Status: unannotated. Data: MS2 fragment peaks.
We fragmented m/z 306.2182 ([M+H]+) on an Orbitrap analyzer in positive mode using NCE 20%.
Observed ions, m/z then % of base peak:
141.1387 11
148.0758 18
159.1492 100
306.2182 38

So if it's [M+H]+, the molecule itself is 306.2182 - 1.0073 = 305.2109 Da.
6 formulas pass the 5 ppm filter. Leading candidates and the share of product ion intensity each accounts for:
C10H27N9S -0.3 ppm, 9%
C14H28FN3O3 -1.8 ppm, 86%
C17H27N3O2 +2.0 ppm, 100%
C17H27N3O2 is favoured by the fragmentation data (+2.0 ppm; RDBE 6).
Going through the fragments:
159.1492 C8H19N2O+, loss of C9H9NO
148.0758 C9H10NO+, loss of C8H18N2O
141.1387 C8H17N2+, loss of C9H11NO2
Portions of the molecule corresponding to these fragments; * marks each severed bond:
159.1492 *N1CCN(CC(C)(C)O)CC1
148.0758 *C(=O)c1cc2c([nH]1)CCCC2
141.1387 *N1CCN(CC(*)(C)C)CC1
Match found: C17H27N3O2 / CC(C)(O)CN1CCN(C(=O)c2cc3c([nH]2)CCCC3)CC1
